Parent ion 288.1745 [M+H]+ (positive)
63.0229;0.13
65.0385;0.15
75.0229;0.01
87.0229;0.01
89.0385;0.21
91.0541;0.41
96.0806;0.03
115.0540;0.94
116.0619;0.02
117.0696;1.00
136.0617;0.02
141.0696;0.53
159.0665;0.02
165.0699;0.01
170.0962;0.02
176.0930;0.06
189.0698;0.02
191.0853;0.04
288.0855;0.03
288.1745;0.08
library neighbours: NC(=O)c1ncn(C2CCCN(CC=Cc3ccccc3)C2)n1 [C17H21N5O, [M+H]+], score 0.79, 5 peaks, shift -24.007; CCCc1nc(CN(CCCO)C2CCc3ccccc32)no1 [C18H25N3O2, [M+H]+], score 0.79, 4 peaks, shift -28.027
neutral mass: 287.1674
formula: C21H21N
name: Naftifine
smiles: CN(CC=Cc1ccccc1)Cc1cccc2ccccc12
instrument: Orbitrap ID-X, MSn scans merged into one pseudo-MS2
collision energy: NCE 20/30/40/45/60 merged
